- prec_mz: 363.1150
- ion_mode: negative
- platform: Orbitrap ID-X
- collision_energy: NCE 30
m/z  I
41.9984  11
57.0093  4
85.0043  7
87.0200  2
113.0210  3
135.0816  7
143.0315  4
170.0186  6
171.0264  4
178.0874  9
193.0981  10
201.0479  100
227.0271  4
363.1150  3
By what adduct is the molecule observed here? [M-H]-. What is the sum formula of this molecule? C18H18F2N2O4. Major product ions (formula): 201.0479 C8H7F2N2O2-; 193.0981 C10H13N2O2-; 178.0874 C10H12NO2-; 85.0043 C2HN2O2-; 41.9984 CNO-. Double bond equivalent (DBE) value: 10.
